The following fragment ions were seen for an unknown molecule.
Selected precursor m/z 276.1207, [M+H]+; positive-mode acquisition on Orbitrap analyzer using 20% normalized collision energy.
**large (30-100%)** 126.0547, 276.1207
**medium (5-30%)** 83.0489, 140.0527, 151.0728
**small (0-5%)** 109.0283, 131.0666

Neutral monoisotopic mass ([M+H]+): 276.1207 - 1.0073 = 275.1134 Da
11 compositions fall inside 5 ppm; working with C13H16F3NO2 (+0.4 ppm; RDBE 5).
Annotated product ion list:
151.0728 C7H10F3+, loss of C6H7NO2
126.0547 C6H8NO2+, loss of C7H9F3
109.0283 C6H5O2+, loss of C7H12F3N
83.0489 C5H7O+, loss of C8H10F3NO
Here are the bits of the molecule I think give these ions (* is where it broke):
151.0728 *C1CCC(C(F)(F)F)CC1
126.0547 *NC(=O)c1coc(C)c1
109.0283 *C(=O)c1coc(C)c1
83.0489 *c1coc(C)c1
Confirmed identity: 5-methyl-N-[4-(trifluoromethyl)cyclohexyl]furan-3-carboxamide, C13H16F3NO2, Cc1cc(C(=O)NC2CCC(C(F)(F)F)CC2)co1
